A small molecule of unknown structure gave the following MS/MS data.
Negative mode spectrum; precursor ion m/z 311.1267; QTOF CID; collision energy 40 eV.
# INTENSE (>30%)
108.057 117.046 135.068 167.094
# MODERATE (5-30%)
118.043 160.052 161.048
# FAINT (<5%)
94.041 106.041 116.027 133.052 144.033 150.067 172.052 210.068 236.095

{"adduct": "[M-H]-", "neutral_mass": "312.1335", "precursor_ion": "C15H15N6O2-", "fragments": "167.094 C7H11N4O-, 135.068 C6H7N4-, 117.046 C7H5N2-", "formula": "C15H16N6O2", "rdbe": "11", "groups": "amide, methoxy, benzene ring, pyrrolidine, pyrazole", "smiles": "COC1CC(c2ncn[nH]2)N(C(=O)c2n[nH]c3ccccc23)C1"}
